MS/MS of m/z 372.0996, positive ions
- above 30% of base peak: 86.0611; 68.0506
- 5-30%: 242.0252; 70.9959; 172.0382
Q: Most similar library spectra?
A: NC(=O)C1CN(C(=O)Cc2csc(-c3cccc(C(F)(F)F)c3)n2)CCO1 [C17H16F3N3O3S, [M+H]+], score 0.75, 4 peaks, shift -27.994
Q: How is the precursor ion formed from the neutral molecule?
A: [M+H]+
Q: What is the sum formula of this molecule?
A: C16H16F3N3O2S
Q: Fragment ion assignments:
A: 242.0252 C11H7F3NS+; 86.0611 C4H8NO+; 68.0506 C4H6N+
Q: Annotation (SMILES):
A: O=C(NCc1csc(-c2ccc(C(F)(F)F)cc2)n1)C1CC(O)CN1
Q: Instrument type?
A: Bruker timsTOF Pro 2
Q: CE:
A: 60 eV
Q: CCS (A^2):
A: 182.8
